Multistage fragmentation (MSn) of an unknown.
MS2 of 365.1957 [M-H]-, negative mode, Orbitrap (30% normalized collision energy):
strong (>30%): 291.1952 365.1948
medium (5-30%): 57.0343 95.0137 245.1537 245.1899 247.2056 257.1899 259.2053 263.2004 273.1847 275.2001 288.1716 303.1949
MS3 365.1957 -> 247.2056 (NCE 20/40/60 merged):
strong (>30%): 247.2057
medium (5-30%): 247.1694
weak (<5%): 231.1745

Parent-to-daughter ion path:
C20H29O6- -(C3H2O5)-> C17H27O-
Suggest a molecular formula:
C20H30O6
Name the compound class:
Dihydrofurans / Furanones
Which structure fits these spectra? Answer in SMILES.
CC1CCC2(C)C(CC(O)C(O)C23CO3)C1(C)CCC1=CC(=O)OC1O
